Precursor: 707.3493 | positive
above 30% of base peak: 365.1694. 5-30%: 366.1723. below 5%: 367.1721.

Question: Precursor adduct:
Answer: [2M+Na]+
Question: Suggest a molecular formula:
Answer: C17H22N6O2
Question: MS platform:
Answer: Bruker timsTOF Pro 2
Question: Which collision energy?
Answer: 60 eV
Question: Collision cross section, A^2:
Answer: 275.2
